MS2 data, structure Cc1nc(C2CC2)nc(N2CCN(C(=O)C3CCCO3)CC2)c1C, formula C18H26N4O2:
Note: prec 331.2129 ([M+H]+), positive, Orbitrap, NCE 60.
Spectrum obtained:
70.0647 15 C4H8N+
71.0487 82 C4H7O+
98.0596 67 C5H8NO+
165.1019 14 C9H13N2O+
168.1016 25 C9H14NO2+
190.1335 100 C11H16N3+
233.1759 45 C13H21N4+
331.2127 16 C18H27N4O2+
